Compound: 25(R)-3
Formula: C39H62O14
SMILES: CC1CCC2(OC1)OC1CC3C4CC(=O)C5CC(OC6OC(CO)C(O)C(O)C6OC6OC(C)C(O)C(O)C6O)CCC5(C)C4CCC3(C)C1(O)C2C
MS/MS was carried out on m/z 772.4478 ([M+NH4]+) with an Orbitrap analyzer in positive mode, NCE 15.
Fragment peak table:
85.028:108 129.054:176 147.065:131 164.092:137 273.097:59 309.118:151 429.300:447 447.310:999
